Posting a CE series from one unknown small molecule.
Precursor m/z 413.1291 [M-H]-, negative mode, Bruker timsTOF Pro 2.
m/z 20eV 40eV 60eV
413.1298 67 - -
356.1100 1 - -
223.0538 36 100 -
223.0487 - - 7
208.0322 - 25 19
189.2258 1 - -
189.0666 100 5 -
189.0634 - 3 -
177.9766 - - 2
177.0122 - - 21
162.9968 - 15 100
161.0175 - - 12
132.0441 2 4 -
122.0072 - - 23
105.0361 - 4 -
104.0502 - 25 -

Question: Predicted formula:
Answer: C20H22N4O4S
Question: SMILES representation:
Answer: CNC(=O)C(NC(=O)c1sc2nc(COC)nc(OC)c2c1C)c1ccccc1
